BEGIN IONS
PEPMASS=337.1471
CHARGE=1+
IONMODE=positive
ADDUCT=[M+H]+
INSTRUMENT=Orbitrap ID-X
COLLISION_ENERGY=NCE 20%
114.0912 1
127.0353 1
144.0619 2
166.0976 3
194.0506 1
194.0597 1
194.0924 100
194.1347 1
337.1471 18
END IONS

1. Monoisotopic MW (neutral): 336.1398
2. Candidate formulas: C16H18F2N4O2 (+0.1 ppm), C18H24O4S (+0.9 ppm), C10H20N6O7 (+1.4 ppm), C12H25N4O3PS (+3.9 ppm); 30 CHNOPSFCl formulas within 5 ppm
3. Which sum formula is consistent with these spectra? C16H18F2N4O2
4. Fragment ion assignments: 194.0924 C9H12N3O2+
